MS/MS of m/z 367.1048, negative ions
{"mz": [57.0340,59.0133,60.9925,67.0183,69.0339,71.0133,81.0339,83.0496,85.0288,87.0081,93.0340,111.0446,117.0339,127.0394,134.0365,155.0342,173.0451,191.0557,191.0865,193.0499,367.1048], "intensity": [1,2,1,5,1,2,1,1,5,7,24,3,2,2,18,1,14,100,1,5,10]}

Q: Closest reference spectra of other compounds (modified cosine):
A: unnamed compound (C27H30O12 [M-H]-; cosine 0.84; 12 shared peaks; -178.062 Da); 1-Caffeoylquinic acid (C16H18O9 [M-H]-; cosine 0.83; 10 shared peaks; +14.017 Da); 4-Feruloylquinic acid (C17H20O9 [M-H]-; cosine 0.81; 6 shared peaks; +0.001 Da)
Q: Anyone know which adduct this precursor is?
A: [M-H]-
Q: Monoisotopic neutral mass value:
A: 368.1107
Q: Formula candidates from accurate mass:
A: C11H22ClN6O4P (-2.1 ppm), C11H22F2O11 (-2.6 ppm), C17H20O9 (+3.7 ppm), C16H21N2O6P (-4.5 ppm), C18H19ClF2N2O2 (+4.8 ppm); 61 CHNOPSFCl formulas within 5 ppm
Q: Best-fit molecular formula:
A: C17H20O9
Q: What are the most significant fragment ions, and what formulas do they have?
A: 191.0557 C7H11O6-; 173.0451 C7H9O5-; 134.0365 C8H6O2-; 93.0340 C6H5O-; 87.0081 C3H3O3-
Q: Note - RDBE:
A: 8
Q: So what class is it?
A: Organic oxygen compounds > Organooxygen compounds > Alcohols and polyols
Q: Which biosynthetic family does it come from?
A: Shikimates and Phenylpropanoids; Phenylpropanoids (C6-C3)
Q: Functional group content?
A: carboxylic acid; ester; phenol; alcohol; methoxy; benzene ring
Q: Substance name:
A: 3-Feruloylquinic acid
Q: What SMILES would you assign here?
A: COc1cc(C=CC(=O)OC2CC(O)(C(=O)O)CC(O)C2O)ccc1O
Q: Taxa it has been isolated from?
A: Coffea canephora, Artemisia annua and others
Q: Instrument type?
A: Orbitrap ID-X
Q: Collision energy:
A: NCE 20/30/60 merged
